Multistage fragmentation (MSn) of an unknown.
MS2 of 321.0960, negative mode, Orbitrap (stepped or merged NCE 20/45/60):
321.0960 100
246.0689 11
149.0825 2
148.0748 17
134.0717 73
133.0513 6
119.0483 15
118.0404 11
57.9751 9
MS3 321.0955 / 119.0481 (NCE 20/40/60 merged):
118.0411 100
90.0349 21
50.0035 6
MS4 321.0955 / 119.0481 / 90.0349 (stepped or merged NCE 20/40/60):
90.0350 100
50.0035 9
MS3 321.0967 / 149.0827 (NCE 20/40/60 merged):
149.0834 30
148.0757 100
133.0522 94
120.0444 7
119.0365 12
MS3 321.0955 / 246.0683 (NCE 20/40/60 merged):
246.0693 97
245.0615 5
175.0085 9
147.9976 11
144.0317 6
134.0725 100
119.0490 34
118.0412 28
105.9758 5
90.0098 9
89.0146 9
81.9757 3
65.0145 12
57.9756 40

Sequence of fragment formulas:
C13H17N6S2-, minus C3H7S gives C10H10N6S-
Q: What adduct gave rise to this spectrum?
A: [M-H]-
Q: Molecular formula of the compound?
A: C13H18N6S2
Q: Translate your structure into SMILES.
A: CCCSCc1nnc2sc(-c3cc(C(C)C)[nH]n3)nn12
